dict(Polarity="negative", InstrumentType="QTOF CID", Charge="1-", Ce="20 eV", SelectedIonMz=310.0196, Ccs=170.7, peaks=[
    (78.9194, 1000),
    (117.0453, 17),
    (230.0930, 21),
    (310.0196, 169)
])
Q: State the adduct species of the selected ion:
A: [M-H]-
Q: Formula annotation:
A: C12H14BrN3O2
Q: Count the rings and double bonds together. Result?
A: 7
Q: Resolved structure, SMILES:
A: CCCc1cc(C(=O)NCc2ccc(Br)o2)[nH]n1
Q: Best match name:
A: N-[(5-bromofuran-2-yl)methyl]-3-propyl-1H-pyrazole-5-carboxamide
